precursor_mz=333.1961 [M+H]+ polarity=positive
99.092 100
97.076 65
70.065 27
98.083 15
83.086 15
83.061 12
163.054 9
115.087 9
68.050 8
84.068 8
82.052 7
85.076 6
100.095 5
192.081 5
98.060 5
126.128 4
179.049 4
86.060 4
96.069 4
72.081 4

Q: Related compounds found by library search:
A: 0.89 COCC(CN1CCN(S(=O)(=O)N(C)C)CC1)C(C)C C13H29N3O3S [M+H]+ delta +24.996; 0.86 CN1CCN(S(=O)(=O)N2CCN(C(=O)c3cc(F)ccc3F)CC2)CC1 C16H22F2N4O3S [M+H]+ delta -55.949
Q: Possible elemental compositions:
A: C14H25F5N2O (+0.4 ppm), C14H28N4O3S (+1.8 ppm), C14H25FN4O4 (+8.5 ppm); 27 CHNOPSFCl formulas within 10 ppm
Q: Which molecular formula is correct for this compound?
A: C14H28N4O3S
Q: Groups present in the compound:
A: amide; tertiary amine; sulfonamide; piperazine
Q: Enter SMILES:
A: CN(C1CCCCC1)S(=O)(=O)N1CCN(CCC(N)=O)CC1
Q: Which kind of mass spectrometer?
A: Bruker timsTOF Pro 2
Q: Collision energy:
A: 60 eV
Q: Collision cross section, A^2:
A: 182.6
